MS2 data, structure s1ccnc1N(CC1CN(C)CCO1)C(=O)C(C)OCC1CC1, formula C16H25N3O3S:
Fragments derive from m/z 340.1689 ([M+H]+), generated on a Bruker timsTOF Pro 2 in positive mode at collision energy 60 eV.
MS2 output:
peak_mz:139.0333 ab:100;
peak_mz:113.0177 ab:85;
peak_mz:112.0766 ab:73;
peak_mz:157.0442 ab:61;
peak_mz:114.0923 ab:31;
peak_mz:111.0017 ab:27;
peak_mz:86.0068 ab:27;
peak_mz:112.0224 ab:20;
peak_mz:88.0759 ab:13;
peak_mz:72.0817 ab:11;
peak_mz:127.0339 ab:7;
peak_mz:84.0814 ab:7
